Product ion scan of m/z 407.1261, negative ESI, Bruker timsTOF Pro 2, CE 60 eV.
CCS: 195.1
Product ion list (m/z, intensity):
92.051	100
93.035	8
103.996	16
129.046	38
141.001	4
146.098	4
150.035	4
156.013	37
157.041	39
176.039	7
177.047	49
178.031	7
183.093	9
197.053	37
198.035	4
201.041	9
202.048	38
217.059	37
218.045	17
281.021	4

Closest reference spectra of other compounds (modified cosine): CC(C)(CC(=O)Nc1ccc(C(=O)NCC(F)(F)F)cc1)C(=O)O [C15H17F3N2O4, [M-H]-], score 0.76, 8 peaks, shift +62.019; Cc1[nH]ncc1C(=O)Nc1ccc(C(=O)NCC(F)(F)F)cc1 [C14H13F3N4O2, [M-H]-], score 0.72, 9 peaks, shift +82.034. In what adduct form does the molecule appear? [M-H]-. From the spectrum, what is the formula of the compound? C17H23F3N2O4S. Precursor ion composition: C17H22F3N2O4S-. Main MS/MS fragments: 202.048 C9H7F3NO-, 156.013 C6H6NO2S-, 92.051 C6H6N-. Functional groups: amide; alcohol; sulfonamide; benzene ring; trifluoromethyl. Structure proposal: N(CC1(C(O)C(C)C)CC1)S(=O)(=O)c1ccc(C(=O)NCC(F)(F)F)cc1.
